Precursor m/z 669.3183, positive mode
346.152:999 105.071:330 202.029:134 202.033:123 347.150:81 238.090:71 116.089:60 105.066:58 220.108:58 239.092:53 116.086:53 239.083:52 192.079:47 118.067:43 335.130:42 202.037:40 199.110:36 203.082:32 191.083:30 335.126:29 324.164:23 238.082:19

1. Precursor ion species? [2M+Na]+
2. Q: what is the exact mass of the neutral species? 323.1634
3. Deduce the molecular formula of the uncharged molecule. C19H21N3O2
4. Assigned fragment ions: 192.079 C12H11NNa+; 118.067 C8H8N+; 105.071 C8H9+
5. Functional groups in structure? amide; lactam; benzene ring; pyridine
6. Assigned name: 1-[(4-methylphenyl)methyl]-N-(3-methylpyridin-2-yl)-5-oxopyrrolidine-3-carboxamide
7. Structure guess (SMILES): Cc1ccc(CN2CC(C(=O)Nc3ncccc3C)CC2=O)cc1
8. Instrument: Bruker timsTOF Pro 2
9. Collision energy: 60 eV
10. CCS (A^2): 246.7
